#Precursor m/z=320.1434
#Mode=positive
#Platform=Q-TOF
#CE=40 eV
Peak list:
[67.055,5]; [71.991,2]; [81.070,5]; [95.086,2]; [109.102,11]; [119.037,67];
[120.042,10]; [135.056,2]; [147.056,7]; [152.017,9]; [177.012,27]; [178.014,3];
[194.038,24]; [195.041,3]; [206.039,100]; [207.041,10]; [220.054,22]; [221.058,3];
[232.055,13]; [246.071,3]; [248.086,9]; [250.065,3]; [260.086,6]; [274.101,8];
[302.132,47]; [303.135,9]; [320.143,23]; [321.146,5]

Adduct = [M+H]+
Neutral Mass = 319.1354
Fragments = 302.132 C16H20N3OS+; 220.054 C10H10N3OS+; 206.039 C9H8N3OS+; 194.038 C8H8N3OS+; 177.012 C8H5N2OS+
Neutral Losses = H2O (water) to 302.132
Formula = C16H21N3O2S
Smiles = CC1(C)CC(O)CCN(c2nnc(-c3ccc(O)cc3)s2)C1
Name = 1-[5-(4-hydroxyphenyl)-1,3,4-thiadiazol-2-yl]-6,6-dimethylazepan-4-ol
